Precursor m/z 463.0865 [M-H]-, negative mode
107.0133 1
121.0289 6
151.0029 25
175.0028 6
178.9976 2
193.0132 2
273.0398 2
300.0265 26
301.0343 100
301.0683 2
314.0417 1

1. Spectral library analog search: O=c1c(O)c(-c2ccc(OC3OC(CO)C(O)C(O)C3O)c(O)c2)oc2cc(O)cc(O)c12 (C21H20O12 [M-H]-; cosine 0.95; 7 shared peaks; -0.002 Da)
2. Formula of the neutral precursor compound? C21H20O12
3. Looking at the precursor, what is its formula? C21H19O12-
4. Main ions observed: 301.0343 C15H9O7-; 300.0265 C15H8O7-; 175.0028 C9H3O4-; 151.0029 C7H3O4-
5. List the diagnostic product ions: 151.0029 = flavonoid A-ring RDA ion (1,3A-)
6. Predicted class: Phenylpropanoids and polyketides / Flavonoids
7. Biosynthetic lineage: Shikimates and Phenylpropanoids / Flavonoids / Flavonols
8. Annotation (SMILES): O=c1c(O)c(-c2ccc(O)c(O)c2)oc2cc(OC3OC(CO)C(O)C(O)C3O)cc(O)c12
9. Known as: Quercimeritrin
10. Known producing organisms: Salix purpurea, Salix pentandroides, Salix caprea, Punica granatum and 37 more
11. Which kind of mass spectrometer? Orbitrap ID-X
12. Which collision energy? 45% (normalized)
